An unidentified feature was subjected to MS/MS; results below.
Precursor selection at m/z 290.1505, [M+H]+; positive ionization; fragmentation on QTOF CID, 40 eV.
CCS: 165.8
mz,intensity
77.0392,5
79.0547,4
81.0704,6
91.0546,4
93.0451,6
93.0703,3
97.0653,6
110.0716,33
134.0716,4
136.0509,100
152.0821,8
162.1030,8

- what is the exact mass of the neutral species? 289.1426
- Formula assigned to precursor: C15H20N3O3+
- Which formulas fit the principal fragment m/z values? 162.1030 C9H12N3+, 152.0821 C7H10N3O+, 136.0509 C6H6N3O+, 110.0716 C5H8N3+, 81.0704 C6H9+
- Annotation, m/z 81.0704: C6H9+
- To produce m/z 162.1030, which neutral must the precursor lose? C6H8O3
- Molecular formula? C15H19N3O3
- Rings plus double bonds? 8
- Which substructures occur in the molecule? amide, pyridine
- Annotated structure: CC(=O)Nc1cccnc1NC(=O)C1CCOC1C1CC1
